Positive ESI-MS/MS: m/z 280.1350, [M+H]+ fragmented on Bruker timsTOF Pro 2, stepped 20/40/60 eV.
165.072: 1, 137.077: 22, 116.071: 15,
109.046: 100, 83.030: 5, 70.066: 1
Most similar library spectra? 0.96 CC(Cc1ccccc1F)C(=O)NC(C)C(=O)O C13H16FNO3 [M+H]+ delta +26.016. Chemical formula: C15H18FNO3. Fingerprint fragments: 109.046 = fluorobenzyl. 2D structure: CC(Cc1ccccc1F)C(=O)N(CC(=O)O)C1CC1. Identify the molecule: 2-{N-cyclopropyl-2-[(2-fluorophenyl)methyl]propanamido}acetic acid.
